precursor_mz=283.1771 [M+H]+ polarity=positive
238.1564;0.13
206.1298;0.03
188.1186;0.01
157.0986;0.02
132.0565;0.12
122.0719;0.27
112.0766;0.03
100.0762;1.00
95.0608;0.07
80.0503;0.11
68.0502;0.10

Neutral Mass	282.1692
Formula	C13H22N4O3
Name	(2S,4S)-1-[(5-tert-butyl-1,2,4-oxadiazol-3-yl)methyl]-4-methoxypyrrolidine-2-carboxamide
Smiles	c1(C(C)(C)C)nc(CN2CC(OC)CC2C(N)=O)no1
Instrument	Bruker timsTOF Pro 2
Collision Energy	40 eV
